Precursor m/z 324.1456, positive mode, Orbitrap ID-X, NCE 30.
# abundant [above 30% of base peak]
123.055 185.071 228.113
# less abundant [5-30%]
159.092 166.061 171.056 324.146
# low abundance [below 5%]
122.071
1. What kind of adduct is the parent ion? [M+H]+
2. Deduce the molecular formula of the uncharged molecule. C17H17N5O2
3. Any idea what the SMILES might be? O=C(NCCn1ncccc1=O)c1cc(-c2ccccc2)nn1C
